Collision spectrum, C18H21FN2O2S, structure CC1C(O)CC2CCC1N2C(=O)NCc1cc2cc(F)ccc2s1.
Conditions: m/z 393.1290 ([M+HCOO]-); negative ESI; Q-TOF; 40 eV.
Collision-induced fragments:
140.1065 2 C8H14NO-
151.0013 100 C8H4FS-
152.0098 4 C8H5FS-
179.0128 3
206.0083 25 C10H5FNOS-
CCS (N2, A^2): 206.6
